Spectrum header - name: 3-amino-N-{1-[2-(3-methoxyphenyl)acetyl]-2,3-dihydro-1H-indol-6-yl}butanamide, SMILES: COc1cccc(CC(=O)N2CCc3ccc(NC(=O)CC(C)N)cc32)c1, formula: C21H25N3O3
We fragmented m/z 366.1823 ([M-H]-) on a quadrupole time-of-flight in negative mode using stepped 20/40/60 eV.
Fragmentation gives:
peakList:
  131.062: 112  # C8H7N2-
  132.022: 65
  133.077: 703  # C8H9N2-
  147.045: 200  # C9H7O2-
  216.115: 36  # C12H14N3O-
  218.130: 259  # C12H16N3O-
  281.130: 203  # C17H17N2O2-
  366.182: 1000  # C21H24N3O3-
Ion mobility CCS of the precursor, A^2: 188.8
